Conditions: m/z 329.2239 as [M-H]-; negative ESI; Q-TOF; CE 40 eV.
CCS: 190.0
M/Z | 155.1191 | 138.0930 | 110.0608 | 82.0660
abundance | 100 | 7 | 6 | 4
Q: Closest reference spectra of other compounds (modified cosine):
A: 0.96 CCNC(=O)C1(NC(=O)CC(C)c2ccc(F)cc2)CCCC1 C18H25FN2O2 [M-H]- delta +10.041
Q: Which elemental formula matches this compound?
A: C20H30N2O2
Q: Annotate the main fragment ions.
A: 155.1191 C8H15N2O-, 138.0930 C8H12NO-, 110.0608 C6H8NO-
Q: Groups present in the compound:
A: amide, benzene ring
Q: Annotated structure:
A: CCNC(=O)C1(NC(=O)CC(C)c2ccc(CC)cc2)CCCC1
